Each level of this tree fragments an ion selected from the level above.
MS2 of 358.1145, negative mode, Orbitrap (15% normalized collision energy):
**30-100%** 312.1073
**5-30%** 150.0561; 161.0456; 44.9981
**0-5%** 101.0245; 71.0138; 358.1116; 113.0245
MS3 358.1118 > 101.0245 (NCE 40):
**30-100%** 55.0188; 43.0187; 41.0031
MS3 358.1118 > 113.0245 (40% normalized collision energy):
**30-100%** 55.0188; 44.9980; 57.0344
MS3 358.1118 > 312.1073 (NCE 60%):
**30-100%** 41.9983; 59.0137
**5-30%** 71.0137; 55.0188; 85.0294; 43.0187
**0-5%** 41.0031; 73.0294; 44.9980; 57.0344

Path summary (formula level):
C15H20NO9- -(C11H15NO6)-> C4H5O3-
C15H20NO9- -(C10H15NO6)-> C5H5O3-
C15H20NO9- -(CH2O2)-> C14H18NO7-
{"adduct": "[M+HCOO]-", "formula": "C14H19NO7", "smiles": "NC(=O)C(OC1OC(CO)C(O)C(O)C1O)c1ccccc1"}
